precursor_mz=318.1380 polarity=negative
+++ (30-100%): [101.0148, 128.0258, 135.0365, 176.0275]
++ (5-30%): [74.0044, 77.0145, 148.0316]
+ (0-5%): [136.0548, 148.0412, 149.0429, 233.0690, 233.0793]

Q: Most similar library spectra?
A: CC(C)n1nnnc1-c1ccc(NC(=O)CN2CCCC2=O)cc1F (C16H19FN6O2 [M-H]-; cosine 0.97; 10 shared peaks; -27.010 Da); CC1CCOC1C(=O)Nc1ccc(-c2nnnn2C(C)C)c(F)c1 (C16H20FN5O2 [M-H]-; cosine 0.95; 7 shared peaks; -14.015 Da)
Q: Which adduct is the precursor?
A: [M-H]-
Q: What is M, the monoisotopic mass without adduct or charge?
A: 319.1445
Q: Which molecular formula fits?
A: C15H18FN5O2
Q: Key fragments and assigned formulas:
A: 148.0316 C7H3FN3-
Q: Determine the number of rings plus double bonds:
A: 9
Q: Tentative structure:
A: CC(C)n1nnnc1-c1ccc(NC(=O)C2CCCO2)cc1F
Q: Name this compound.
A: N-{3-fluoro-4-[1-(propan-2-yl)-1H-1,2,3,4-tetrazol-5-yl]phenyl}oxolane-2-carboxamide
Q: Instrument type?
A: Bruker timsTOF Pro 2
Q: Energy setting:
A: 60 eV
Q: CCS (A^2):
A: 180.6
